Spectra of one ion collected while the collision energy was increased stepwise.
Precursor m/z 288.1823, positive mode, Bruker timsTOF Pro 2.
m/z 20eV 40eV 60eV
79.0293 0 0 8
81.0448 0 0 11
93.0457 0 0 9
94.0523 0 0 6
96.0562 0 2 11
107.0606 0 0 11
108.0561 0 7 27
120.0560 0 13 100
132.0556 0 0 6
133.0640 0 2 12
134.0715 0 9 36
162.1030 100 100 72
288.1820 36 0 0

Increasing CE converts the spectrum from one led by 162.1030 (C9H12N3+) to one led by 120.0560 (C6H6N3+).
ADDUCT	[M+H]+
FORMULA	C15H21N5O
SMILES	Cc1cc(CN(C)CC2CCCN2c2cccnn2)on1
